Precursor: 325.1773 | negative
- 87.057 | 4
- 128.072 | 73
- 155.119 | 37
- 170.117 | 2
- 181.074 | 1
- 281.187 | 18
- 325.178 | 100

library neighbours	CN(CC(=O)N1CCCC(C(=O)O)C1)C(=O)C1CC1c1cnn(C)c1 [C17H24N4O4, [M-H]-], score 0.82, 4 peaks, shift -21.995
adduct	[M-H]-
formula	C16H26N2O5
fragments	281.187 C15H25N2O3-; 155.119 C8H15N2O-; 128.072 C6H10NO2-
smiles	CC1CC(C(=O)N(C)CC(=O)N2CCCC(C(=O)O)C2)CCO1
name	1-{2-[N-methyl-1-(2-methyloxan-4-yl)formamido]acetyl}piperidine-3-carboxylic acid
instrument	Bruker timsTOF Pro 2
collision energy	20/40/60 eV combined
ccs	176.0
